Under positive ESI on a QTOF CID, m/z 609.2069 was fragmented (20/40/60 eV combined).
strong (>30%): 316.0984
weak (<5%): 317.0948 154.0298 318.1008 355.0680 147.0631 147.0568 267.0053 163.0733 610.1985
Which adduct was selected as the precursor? [2M+Na]+. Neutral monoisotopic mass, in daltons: 293.1086. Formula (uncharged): C15H19NO3S. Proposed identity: N-[2-(1,3-dioxaindan-5-yl)propan-2-yl]-2-(prop-2-en-1-ylsulfanyl)acetamide. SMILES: C=CCSCC(=O)NC(C)(C)c1ccc2c(c1)OCO2.
